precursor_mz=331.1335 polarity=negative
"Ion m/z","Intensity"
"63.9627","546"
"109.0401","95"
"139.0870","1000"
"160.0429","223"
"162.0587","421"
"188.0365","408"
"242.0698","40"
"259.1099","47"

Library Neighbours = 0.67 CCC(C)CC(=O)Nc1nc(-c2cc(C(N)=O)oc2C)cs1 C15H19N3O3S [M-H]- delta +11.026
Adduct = [M+HCOO]-
Neutral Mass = 286.1351
Formula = C13H22N2O3S
Smiles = C#CC(NC(=O)NCC1CCS(=O)(=O)CC1)C(C)C
Name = 1-[(1,1-dioxo-1lambda6-thian-4-yl)methyl]-3-(4-methylpent-1-yn-3-yl)urea
Instrument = Bruker timsTOF Pro 2
Collision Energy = 40 eV
Ccs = 181.4
